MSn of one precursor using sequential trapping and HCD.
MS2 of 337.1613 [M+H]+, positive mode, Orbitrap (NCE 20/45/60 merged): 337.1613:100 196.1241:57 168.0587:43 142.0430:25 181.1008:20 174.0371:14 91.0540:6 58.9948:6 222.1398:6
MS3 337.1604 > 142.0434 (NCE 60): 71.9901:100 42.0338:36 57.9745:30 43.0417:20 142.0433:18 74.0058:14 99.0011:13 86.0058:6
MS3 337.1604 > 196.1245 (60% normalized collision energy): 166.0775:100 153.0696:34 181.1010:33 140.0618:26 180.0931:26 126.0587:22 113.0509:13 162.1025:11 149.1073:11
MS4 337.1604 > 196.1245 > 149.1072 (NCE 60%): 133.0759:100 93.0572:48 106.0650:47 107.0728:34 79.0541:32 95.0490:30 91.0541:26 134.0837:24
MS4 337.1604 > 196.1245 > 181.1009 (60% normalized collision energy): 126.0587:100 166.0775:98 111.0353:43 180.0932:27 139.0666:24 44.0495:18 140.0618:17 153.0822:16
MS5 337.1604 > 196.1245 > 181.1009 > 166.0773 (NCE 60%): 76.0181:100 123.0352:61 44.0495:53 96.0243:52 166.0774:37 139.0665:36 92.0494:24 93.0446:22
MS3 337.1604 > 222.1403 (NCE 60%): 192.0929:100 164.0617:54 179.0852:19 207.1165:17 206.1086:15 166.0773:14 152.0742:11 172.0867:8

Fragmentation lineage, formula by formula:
C15H22FN6S+ -(C10H14FN3)-> C5H8N3S+
C15H22FN6S+ -(C5H7N3S)-> C10H15FN3+ -(CH2FN)-> C9H13N2+
C15H22FN6S+ -(C5H7N3S)-> C10H15FN3+ -(CH3)-> C9H12FN3+ -(CH3)-> C8H9FN3+
C15H22FN6S+ -(C3H5N3S)-> C12H17FN3+
1. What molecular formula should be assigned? C15H21FN6S
2. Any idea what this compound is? 4-Tert-butyl-5-fluoro-6-(4-(5-methyl-1,3,4-thiadiazol-2-yl)piperazin-1-yl)pyrimidine
3. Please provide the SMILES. Cc1nnc(N2CCN(c3ncnc(C(C)(C)C)c3F)CC2)s1
